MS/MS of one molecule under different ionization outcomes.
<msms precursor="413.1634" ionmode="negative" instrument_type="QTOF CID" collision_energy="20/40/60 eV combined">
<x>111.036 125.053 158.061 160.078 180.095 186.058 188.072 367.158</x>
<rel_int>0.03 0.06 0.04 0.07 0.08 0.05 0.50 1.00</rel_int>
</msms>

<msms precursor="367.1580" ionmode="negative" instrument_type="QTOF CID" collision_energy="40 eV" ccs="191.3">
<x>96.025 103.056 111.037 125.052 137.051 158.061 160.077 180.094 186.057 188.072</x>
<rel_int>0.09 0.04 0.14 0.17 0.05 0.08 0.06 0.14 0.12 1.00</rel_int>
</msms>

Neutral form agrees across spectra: 368.1652 from 413.1634 as [M+HCOO]-, 368.1653 from 367.1580 as [M-H]-.
What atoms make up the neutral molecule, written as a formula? C20H21FN4O2
Note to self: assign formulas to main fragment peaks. from the [M+HCOO]- precursor, 367.158 C20H20FN4O2-, 180.095 C9H11FN3-, 158.061 C10H8NO-, 125.053 C6H6FN2-
Identify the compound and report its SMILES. N1(C(=O)C2CN(C)C(=O)c3ccccc32)CCN(c2cncc(F)c2)CC1
Common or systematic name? 4-[4-(5-fluoropyridin-3-yl)piperazine-1-carbonyl]-2-methyl-1,2,3,4-tetrahydroisoquinolin-1-one
